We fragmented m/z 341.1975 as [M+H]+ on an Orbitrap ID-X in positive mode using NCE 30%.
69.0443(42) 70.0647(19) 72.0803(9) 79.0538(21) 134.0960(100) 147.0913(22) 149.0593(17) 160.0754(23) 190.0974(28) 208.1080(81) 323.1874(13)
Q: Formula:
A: C19H24N4O2
Q: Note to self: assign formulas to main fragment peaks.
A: 208.1080 C10H14N3O2+, 134.0960 C9H12N+, 69.0443 C3H5N2+
Q: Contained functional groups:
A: alcohol, urea, benzene ring, pyrazole
Q: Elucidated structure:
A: O=C(NC1CC(Cn2cccn2)CC1O)N1CCCc2ccccc21
